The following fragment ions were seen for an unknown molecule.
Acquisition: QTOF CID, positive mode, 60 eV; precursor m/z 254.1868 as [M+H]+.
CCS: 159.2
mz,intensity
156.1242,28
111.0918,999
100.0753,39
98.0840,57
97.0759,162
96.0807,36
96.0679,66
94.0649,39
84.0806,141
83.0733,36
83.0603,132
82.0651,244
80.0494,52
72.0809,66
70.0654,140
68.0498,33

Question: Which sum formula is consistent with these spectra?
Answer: C13H23N3O2
Question: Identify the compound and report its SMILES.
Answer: Cc1cc(CN2CCN(CC(C)O)C(C)C2)no1
